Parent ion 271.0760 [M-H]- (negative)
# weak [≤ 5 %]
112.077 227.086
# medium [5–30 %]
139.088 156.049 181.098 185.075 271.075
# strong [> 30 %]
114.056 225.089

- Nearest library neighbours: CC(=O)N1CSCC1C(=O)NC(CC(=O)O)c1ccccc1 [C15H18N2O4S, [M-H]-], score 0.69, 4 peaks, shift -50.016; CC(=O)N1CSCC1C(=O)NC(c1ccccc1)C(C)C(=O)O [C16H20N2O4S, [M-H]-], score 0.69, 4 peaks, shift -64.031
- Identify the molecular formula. C11H16N2O4S
- Can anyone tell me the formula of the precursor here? C11H15N2O4S-
- Which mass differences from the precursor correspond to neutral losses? CO2 (carbon dioxide) to 227.086
- Putative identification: 1-(3-acetyl-1,3-thiazolidine-4-carbonyl)pyrrolidine-3-carboxylic acid
- SMILES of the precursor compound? CC(=O)N1CSCC1C(=O)N1CCC(C(=O)O)C1
- MS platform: Bruker timsTOF Pro 2
- Collision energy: 20 eV
- CCS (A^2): 161.6
